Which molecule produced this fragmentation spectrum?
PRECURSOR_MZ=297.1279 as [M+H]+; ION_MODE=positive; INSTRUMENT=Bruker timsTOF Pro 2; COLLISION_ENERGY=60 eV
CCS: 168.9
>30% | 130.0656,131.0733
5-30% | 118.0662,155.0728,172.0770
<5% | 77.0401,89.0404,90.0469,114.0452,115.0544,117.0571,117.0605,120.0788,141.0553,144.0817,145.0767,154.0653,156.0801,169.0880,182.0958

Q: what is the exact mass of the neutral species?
296.1195
Which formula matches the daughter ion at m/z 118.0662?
C8H8N+
Neutral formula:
C14H20N2O3S
rdbe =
6
Putative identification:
N-methyl-1-[(oxolan-3-yl)methyl]-2,3-dihydro-1H-indole-6-sulfonamide
Identify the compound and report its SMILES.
N(C)S(=O)(=O)c1ccc2c(c1)N(CC1CCOC1)CC2
